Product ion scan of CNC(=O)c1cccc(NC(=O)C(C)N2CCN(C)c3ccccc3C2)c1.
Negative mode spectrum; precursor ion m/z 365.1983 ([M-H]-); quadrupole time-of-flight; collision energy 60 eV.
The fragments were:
  92.051 492
  118.029 135
  146.061 75
  149.072 999
  175.049 32
  188.058 33
  203.083 209
